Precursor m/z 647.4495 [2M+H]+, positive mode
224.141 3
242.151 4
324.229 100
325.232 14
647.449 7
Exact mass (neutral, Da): 323.2209
From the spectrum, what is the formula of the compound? C17H29N3O3
Top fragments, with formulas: 324.229 C17H30N3O3+, 242.151 C11H20N3O3+
Degrees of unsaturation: 5
Detected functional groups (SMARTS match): lactam, urea, piperidine
Q: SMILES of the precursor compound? O=C1CC(CNC(=O)N2CCC(OC3CCCCC3)CC2)CN1
Instrument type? Bruker timsTOF Pro 2
CE: 20 eV
Collision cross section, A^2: 263.8
